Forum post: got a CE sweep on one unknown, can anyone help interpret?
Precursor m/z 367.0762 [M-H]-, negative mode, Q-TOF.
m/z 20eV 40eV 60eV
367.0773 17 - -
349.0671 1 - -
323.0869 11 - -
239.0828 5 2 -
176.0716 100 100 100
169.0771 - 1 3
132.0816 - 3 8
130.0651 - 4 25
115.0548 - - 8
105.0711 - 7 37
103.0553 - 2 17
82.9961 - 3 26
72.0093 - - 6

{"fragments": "323.0869 C18H15N2O2S-; 176.0716 C10H10NO2-; 130.0651 C9H8N-; 105.0711 C8H9-; 103.0553 C8H7-; 82.9961 C4H3S-", "formula": "C19H16N2O4S", "smiles": "O=C(O)C1Cc2ccccc2CN1C(=O)Cc1coc(-c2cccs2)n1"}
